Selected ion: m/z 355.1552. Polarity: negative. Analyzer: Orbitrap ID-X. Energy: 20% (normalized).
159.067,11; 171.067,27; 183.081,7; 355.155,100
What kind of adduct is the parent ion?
[M-H]-
Formula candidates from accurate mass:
C11H22F2N6O5 (+1.4 ppm), C14H24N6O3S (-1.6 ppm), C22H20N4O (-3.5 ppm); 30 CHNOPSFCl formulas within 5 ppm
Top-ranked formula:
C22H20N4O
Q: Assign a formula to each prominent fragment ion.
183.081 C13H11O-, 171.067 C9H7N4-, 159.067 C8H7N4-
Chemical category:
Benzene and substituted derivatives / Diphenylethers
Resolved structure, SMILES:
Nc1ccc2ncnc(NCCc3ccc(Oc4ccccc4)cc3)c2c1
